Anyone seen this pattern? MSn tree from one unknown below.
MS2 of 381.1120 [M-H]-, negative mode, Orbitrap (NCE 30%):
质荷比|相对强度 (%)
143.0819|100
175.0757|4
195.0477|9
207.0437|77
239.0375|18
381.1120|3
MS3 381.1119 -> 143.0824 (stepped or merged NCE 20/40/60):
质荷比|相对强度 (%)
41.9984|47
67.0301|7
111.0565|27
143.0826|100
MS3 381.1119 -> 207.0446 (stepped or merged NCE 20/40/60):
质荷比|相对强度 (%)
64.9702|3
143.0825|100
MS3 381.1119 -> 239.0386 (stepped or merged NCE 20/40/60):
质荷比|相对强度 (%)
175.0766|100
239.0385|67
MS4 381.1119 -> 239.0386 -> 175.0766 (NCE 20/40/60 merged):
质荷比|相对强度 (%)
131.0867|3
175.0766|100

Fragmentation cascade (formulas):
C17H21N2O6S- -(C11H10O4S)-> C6H11N2O2-
C17H21N2O6S- -(C11H10O2)-> C6H11N2O4S-
C17H21N2O6S- -(C6H10N2O2)-> C11H11O4S- -(O2S)-> C11H11O2-
Q: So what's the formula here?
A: C17H22N2O6S
Q: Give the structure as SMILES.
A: COCCN1CN(S(=O)(=O)c2cc(C(=O)O)cc3c2CCCC3)CC1=O
